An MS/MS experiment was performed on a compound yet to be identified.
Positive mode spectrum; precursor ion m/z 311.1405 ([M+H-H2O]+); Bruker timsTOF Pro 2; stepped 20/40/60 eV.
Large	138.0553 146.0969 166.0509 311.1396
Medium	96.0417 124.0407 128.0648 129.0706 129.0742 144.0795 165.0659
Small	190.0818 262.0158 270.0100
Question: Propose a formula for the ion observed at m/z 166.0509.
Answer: C8H8NO3+
Question: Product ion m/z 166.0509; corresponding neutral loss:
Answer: C10H11N
Question: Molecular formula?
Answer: C18H20N2O4
Question: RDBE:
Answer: 10
Question: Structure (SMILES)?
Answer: Cc1cc(O)cc(=O)n1CC(=O)NC1c2ccccc2CCC1O
